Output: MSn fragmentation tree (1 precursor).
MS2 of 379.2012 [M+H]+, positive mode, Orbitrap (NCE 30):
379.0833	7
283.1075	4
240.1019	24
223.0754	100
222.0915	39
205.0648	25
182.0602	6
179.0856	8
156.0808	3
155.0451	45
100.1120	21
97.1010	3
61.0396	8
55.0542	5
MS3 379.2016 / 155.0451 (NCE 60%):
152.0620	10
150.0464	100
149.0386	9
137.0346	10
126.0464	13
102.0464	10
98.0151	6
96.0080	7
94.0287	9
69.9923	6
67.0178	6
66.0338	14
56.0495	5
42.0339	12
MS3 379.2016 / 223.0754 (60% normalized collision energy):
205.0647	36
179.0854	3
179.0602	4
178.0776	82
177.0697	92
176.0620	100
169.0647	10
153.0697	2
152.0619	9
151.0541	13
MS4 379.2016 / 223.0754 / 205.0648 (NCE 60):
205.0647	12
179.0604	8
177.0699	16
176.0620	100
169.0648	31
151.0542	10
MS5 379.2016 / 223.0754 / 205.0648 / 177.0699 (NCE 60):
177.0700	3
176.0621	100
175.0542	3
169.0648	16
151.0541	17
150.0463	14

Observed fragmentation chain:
C23H27N2O3+, minus C17H20 gives C6H7N2O3+
C23H27N2O3+, minus C8H16N2O gives C15H11O2+, minus H2O gives C15H9O+, minus CO gives C14H9+
{"formula": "C23H26N2O3", "smiles": "CC1=C(C(=O)OC2CCCCCC2)C(c2cccc3ccccc23)NC(=O)N1", "name": "cycloheptyl 6-methyl-4-(1-naphthyl)-2-oxo-1,2,3,4-tetrahydro-5-pyrimidinecarboxylate"}
